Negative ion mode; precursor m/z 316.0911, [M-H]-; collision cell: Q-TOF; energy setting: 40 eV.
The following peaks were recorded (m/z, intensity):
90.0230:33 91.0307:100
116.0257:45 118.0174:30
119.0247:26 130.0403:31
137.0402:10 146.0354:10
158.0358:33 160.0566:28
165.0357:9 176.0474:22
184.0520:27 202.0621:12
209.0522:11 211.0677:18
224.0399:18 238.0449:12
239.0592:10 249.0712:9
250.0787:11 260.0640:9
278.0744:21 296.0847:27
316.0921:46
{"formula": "C16H13F2N3O2", "fragments": "296.0847 C16H11FN3O2-; 184.0520 C10H6N3O-; 160.0566 C10H7FN-; 158.0358 C8H4N3O-; 130.0403 C7H4N3-; 118.0174 C6H2N2O-; 116.0257 C6H2N3-; 91.0307 C5H3N2-", "neutral_losses": "FH (hydrogen fluoride) to 296.0847", "smiles": "N#Cc1cc(C(=O)N2CC(O)CC2c2cc(F)ccc2F)c[nH]1"}
